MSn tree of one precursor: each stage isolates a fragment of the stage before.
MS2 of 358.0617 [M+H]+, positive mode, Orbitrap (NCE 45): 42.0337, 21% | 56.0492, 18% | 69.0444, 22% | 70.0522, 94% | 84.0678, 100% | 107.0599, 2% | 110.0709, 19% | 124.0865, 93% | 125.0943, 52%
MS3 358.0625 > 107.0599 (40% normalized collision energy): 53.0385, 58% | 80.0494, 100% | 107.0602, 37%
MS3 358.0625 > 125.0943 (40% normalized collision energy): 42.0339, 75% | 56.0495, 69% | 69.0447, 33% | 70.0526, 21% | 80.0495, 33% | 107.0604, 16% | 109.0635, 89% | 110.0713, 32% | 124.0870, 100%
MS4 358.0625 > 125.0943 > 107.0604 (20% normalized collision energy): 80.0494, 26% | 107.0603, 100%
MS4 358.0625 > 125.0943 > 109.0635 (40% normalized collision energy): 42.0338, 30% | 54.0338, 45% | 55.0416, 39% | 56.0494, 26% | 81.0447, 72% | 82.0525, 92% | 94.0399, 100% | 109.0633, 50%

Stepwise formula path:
C14H17ClN3O4S+ -(C8H10ClNO4S)-> C6H7N2+
C14H17ClN3O4S+ -(C8H6ClO4S)-> C6H11N3+ -(H4N)-> C6H7N2+
C14H17ClN3O4S+ -(C8H6ClO4S)-> C6H11N3+ -(CH4)-> C5H7N3+
Question: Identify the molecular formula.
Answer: C14H16ClN3O4S
Question: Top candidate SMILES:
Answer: CCc1nn(C)cc1NS(=O)(=O)c1cc2c(cc1Cl)OCCO2
